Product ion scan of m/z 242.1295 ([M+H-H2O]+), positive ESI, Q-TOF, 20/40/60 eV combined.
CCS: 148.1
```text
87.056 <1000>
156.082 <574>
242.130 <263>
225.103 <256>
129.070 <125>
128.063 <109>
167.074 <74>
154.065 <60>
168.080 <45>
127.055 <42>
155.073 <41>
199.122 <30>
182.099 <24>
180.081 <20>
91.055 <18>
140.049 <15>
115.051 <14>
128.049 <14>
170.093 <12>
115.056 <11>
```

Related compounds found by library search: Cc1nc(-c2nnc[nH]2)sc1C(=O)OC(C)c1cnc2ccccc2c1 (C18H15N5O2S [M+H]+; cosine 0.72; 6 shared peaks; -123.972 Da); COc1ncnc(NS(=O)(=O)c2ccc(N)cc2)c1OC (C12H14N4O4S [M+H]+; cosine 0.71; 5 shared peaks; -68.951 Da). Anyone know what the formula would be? C14H17N3O2. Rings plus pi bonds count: 8. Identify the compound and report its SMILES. O=C(NCCNc1ccccc1)NCc1ccco1.
